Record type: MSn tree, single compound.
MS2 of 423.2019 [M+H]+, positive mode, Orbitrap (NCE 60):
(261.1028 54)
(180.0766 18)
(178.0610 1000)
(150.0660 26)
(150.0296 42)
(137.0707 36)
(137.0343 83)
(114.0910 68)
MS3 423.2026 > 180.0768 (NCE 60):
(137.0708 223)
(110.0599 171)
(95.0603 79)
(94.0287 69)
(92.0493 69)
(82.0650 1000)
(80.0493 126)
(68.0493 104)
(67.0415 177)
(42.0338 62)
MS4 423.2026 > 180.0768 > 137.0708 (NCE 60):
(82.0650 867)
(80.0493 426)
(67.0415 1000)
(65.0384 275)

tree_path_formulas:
C23H27N4O4+ -(C15H17NO2)-> C8H10N3O2+ -(CHNO)-> C7H9N2O+
{"formula": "C23H26N4O4", "smiles": "COc1ccc2ccccc2c1C1NC(=O)NC2=C1C(=O)N(CCN1CCOCC1)C2"}
